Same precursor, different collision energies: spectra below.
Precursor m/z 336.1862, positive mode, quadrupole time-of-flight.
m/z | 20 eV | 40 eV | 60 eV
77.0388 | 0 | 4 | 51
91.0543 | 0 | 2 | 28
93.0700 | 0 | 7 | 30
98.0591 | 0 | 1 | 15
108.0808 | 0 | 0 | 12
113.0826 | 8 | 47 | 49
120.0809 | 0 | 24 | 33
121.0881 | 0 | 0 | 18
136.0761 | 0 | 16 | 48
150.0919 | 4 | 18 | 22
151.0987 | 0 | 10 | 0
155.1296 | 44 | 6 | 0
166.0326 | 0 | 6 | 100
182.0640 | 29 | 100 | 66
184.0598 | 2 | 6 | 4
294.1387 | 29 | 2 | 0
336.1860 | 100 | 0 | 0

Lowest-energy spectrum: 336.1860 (C16H26N5OS+) on top. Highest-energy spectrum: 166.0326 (C8H8NOS+) on top.
Q: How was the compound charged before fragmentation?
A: [M+H]+
Q: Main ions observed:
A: 294.1387 C13H20N5OS+; 182.0640 C9H12NOS+; 166.0326 C8H8NOS+; 155.1296 C7H15N4+; 150.0919 C9H12NO+; 136.0761 C8H10NO+; 121.0881 C8H11N+; 120.0809 C8H10N+
Q: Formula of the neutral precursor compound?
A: C16H25N5OS
Q: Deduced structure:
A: COc1c(C)cnc(CSc2nnc(N(C)C)n2C(C)C)c1C
